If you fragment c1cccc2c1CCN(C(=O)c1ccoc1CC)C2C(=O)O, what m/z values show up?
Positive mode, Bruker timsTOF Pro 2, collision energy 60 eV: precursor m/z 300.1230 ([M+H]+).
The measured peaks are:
80.0261;20 [C5H4O+], 95.0500;14 [C6H7O+], 105.0703;3 [C8H9+],
108.0212;44 [C6H4O2+], 117.0580;4 [C8H7N+], 123.0448;100 [C7H7O2+],
132.0819;9 [C9H10N+]
CCS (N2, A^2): 165.6
